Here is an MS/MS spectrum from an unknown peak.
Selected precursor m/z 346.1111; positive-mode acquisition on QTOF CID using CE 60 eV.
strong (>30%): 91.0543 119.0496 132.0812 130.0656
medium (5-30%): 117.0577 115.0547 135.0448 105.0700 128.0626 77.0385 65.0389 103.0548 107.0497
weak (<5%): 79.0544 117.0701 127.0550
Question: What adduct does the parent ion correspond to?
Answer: [M+H]+
Question: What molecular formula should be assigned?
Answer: C18H19NO4S
Question: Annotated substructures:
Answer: sulfonamide; benzene ring; morpholine
Question: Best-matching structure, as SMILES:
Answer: O=S(=O)(c1ccc2c(c1)CCO2)N1CCOC(c2ccccc2)C1
